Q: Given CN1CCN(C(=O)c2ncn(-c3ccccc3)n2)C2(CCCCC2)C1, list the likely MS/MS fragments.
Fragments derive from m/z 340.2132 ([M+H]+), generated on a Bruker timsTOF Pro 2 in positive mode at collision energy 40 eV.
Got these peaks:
95.086:6 "C7H11+"
126.128:4 "C8H16N+"
171.067:66 "C9H7N4+"
172.051:59 "C9H6N3O+"
190.062:4
215.093:100 "C11H11N4O+"
228.125:4 "C12H14N5+"
229.109:15 "C12H13N4O+"
